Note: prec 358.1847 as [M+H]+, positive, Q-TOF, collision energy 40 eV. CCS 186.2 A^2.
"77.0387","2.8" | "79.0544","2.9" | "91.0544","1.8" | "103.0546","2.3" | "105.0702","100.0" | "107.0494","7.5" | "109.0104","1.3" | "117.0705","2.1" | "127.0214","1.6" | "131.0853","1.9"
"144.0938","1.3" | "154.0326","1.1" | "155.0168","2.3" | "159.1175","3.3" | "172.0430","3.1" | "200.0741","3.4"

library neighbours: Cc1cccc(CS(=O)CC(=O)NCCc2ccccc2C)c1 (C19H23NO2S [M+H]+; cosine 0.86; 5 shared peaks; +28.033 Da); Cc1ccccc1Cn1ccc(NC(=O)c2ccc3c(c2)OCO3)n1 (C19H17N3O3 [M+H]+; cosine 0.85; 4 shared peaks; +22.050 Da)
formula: C21H27NO2S
smiles: CCS(=O)(=O)c1ccc(CNC(Cc2ccccc2C)C2CC2)cc1
name: [1-cyclopropyl-2-(2-methylphenyl)ethyl]({[4-(ethanesulfonyl)phenyl]methyl})amine
